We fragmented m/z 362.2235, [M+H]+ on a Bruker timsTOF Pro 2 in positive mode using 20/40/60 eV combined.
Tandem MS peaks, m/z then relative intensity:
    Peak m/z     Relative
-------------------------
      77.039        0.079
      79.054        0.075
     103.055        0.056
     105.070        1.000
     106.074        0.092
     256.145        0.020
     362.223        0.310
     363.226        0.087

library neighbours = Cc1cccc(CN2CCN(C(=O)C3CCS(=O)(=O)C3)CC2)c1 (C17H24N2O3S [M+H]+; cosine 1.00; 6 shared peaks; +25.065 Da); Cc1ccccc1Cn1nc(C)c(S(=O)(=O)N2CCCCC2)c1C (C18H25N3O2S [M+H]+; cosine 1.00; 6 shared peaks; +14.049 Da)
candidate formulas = C23H27N3O (+2.2 ppm), C15H31F4N3S (-3.5 ppm), C18H33FNO3P (-5.5 ppm), C12H29F2N5O5 (+7.1 ppm), C16H32N3O4P (+8.8 ppm); 26 CHNOPSFCl formulas within 10 ppm
formula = C23H27N3O
precursor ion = C23H28N3O+
fragments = 105.070 C8H9+; 79.054 C6H7+; 77.039 C6H5+
diagnostic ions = 77.039 = phenyl
rdbe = 12
smiles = Cc1ccccc1CN1CCCN(C(=O)CCc2ccc(C#N)cc2)CC1
